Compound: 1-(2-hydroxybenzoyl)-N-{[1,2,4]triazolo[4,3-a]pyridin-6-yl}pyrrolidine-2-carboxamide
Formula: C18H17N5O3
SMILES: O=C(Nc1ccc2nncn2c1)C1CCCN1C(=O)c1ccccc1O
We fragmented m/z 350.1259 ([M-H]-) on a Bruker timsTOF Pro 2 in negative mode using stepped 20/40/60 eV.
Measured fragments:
133.0521 87 C6H5N4-
144.0451 4 C9H6NO-
172.0767 17 C11H10NO-
190.0869 2 C11H12NO2-
202.0728 2 C9H8N5O-
230.1052 100 C11H12N5O-
253.0727 2
350.1256 45 C18H16N5O3-
